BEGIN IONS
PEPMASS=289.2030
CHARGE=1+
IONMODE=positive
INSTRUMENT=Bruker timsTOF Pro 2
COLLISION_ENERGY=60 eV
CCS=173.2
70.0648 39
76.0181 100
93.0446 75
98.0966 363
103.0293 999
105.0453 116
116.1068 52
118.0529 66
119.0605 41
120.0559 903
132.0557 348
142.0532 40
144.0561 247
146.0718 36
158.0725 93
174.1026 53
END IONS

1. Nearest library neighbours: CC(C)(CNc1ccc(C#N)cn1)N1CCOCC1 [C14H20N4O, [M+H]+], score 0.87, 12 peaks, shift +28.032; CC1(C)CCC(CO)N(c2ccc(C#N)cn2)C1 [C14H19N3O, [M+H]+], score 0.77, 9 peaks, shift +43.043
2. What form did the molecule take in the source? [M+H]+
3. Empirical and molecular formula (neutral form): C16H24N4O
4. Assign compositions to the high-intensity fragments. 132.0557 C7H6N3+, 120.0559 C6H6N3+, 105.0453 C6H5N2+, 103.0293 C6H3N2+, 98.0966 C6H12N+
5. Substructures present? tertiary amine, nitrile, pyridine, morpholine
6. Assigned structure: CC1CN(C(C)(C)CNc2ccc(C#N)cn2)CC(C)O1
